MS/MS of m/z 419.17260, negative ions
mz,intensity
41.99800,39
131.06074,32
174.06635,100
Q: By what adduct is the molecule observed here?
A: [M-H]-
Q: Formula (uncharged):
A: C23H24N4O4
Q: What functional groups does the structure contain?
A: amide; benzene ring; piperidine
Q: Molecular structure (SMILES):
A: Cc1ccccc1-c1noc(N2CCC(C(=O)NCc3ccc4c(c3)OCO4)CC2)n1
Q: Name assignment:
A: N-[(2H-1,3-BENZODIOXOL-5-YL)METHYL]-1-[3-(2-METHYLPHENYL)-1,2,4-OXADIAZOL-5-YL]PIPERIDINE-4-CARBOXAMIDE
Q: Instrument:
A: Orbitrap ID-X
Q: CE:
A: 60% (normalized)
